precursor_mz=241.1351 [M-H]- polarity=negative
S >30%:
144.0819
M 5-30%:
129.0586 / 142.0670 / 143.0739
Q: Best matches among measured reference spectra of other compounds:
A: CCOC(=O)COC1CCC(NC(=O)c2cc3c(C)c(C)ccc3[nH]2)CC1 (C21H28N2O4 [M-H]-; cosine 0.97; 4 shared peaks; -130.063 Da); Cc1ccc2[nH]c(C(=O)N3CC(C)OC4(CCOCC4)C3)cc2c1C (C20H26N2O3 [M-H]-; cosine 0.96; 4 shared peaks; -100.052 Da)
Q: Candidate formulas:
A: C15H18N2O (+1.9 ppm), C14H23ClO (-5.6 ppm), C10H18F4N2 (+7.3 ppm); 8 CHNOPSFCl formulas within 10 ppm
Q: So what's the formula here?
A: C15H18N2O
Q: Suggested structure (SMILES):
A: Cc1ccc2[nH]c(C(=O)NCC3CC3)cc2c1C
Q: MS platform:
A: Bruker timsTOF Pro 2
Q: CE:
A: 40 eV
Q: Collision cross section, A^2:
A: 164.6
